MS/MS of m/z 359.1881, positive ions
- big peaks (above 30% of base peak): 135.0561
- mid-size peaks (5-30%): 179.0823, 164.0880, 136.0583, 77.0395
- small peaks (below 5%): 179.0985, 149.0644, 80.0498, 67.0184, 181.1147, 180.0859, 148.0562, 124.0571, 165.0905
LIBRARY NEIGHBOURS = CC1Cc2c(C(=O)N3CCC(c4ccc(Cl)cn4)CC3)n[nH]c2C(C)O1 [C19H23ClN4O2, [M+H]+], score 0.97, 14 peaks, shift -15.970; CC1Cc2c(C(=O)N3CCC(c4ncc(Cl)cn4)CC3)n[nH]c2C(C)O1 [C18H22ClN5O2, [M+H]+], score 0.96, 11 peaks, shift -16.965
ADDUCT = [M+H]+
NEUTRAL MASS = 358.1805
FORMULA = C19H23FN4O2
GROUPS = amide, pyridine, piperidine, pyrazole, aryl fluoride
SMILES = CC1Cc2c(C(=O)N3CCC(c4ccc(F)cn4)CC3)n[nH]c2C(C)O1
INSTRUMENT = Bruker timsTOF Pro 2
COLLISION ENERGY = 60 eV
CCS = 187.1
